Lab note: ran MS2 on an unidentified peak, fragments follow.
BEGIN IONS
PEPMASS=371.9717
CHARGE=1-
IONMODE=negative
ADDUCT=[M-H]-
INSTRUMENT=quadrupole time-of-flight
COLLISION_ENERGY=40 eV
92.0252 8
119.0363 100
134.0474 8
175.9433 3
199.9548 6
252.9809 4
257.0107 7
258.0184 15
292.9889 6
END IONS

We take [M-H]-, so the intact neutral weighs 371.9717 + 1.0073 = 372.9790 Da.
Mass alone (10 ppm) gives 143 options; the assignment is C12H9Cl2N5O3S, error -3.6 ppm, RDBE 10.
Explained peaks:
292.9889 C11H6ClN4O2S-, loss of CH2ClNO
134.0474 C5H4N5-, loss of C7H4Cl2O3S
119.0363 C5H3N4-, loss of C7H5Cl2NO3S
Putative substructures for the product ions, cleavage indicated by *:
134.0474 *Nc1nc2ncccn2n1
119.0363 *c1nc2ncccn2n1
Hit: 2,5-dichloro-4-methoxy-N-{[1,2,4]triazolo[1,5-a]pyrimidin-2-yl}benzene-1-sulfonamide, C12H9Cl2N5O3S, COc1cc(Cl)c(S(=O)(=O)Nc2nc3ncccn3n2)cc1Cl
